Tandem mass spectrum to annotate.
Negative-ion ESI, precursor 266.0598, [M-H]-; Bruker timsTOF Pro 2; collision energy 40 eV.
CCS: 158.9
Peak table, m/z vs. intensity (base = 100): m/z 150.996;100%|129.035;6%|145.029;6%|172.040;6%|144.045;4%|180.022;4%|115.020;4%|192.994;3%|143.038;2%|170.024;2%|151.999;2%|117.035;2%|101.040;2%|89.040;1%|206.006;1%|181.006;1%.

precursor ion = C13H13ClNO3-
fragments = 172.040 C10H6NO2-, 150.996 C8H4ClO-, 145.029 C9H5O2-, 144.045 C9H6NO-, 129.035 C9H5O-
formula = C13H14ClNO3
rdbe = 7
smiles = C(=O)(NCC(C)(C)O)c1ccc(Cl)c2occc12
